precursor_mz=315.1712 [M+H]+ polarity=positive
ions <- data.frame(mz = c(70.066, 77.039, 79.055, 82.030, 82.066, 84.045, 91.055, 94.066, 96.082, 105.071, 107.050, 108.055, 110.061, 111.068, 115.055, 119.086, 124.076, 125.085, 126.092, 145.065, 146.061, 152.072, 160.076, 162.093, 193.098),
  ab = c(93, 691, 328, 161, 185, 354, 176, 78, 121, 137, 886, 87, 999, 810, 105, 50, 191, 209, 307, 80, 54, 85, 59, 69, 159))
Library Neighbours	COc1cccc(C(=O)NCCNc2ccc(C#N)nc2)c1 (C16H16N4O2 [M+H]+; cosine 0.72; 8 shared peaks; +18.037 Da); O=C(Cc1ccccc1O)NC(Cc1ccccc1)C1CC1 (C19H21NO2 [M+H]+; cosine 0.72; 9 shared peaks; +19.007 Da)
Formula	C18H22N2O3
Smiles	c1(C)nc(C(C)C)oc1C(=O)N1Cc2ccccc2OC(C)C1
Instrument	Bruker timsTOF Pro 2
Collision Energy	60 eV
Ccs	175.6
